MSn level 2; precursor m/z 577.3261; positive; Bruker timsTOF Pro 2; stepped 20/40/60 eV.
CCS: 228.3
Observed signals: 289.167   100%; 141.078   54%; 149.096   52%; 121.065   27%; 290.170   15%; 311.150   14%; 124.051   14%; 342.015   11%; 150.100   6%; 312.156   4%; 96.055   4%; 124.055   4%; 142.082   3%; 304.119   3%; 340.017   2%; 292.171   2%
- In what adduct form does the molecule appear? [2M+H]+
- Give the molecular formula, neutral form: C15H20N4O2
- Precursor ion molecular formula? C30H41N8O4+
- Interpreted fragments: 289.167 C15H21N4O2+; 149.096 C10H13O+; 141.078 C5H9N4O+; 124.051 C5H6N3O+; 121.065 C8H9O+; 96.055 C4H6N3+
- Assigned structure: O(CC)c1cccc(C(C)NC(=O)Cc2nc(C)n[nH]2)c1
